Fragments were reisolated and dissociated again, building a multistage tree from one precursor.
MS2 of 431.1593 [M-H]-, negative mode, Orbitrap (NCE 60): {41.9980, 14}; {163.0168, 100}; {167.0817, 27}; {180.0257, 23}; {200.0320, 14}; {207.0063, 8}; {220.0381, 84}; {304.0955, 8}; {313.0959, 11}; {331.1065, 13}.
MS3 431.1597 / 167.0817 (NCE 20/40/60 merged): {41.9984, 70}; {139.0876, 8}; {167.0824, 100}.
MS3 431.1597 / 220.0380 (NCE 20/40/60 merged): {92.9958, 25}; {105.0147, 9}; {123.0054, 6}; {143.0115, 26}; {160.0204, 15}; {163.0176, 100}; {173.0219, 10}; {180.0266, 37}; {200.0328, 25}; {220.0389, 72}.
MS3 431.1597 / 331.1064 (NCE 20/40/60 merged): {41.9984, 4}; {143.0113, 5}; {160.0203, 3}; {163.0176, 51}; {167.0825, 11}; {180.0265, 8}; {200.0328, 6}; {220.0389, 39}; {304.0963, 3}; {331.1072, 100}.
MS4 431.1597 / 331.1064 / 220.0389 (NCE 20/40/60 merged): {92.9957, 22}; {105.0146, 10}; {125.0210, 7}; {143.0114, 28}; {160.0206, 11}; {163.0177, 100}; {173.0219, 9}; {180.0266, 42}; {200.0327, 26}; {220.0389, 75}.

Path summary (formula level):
C20H23F4N2O4-, minus C12H12F4O2 gives C8H11N2O2-
C20H23F4N2O4-, minus C8H18FNO4 gives C12H5F3N-
Formula: C20H24F4N2O4
Smiles: CC(C)(C)OC(=O)N1CCC(C(=O)NCC(=O)c2ccc(F)c(C(F)(F)F)c2)CC1
